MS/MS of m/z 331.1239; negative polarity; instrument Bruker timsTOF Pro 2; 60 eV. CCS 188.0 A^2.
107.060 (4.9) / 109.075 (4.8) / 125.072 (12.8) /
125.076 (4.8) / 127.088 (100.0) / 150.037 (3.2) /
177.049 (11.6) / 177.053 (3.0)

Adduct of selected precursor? [M-H]-
Elemental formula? C16H20N4O2S
What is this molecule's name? N1-(6-ethyl-1,3-benzothiazol-2-yl)piperidine-1,4-dicarboxamide
Report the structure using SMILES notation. CCc1ccc2nc(NC(=O)N3CCC(C(N)=O)CC3)sc2c1
